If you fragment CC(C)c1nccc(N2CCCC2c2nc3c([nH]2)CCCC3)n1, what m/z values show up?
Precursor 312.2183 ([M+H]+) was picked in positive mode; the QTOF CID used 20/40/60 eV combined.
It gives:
high, >30% at m/z 175.1236 / 190.1345 / 312.2193.
mid, 5-30% at m/z 138.1033 / 147.0923 / 160.1000.
low, <5% at m/z 79.0543 / 132.0689.
Ion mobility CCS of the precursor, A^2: 178.5
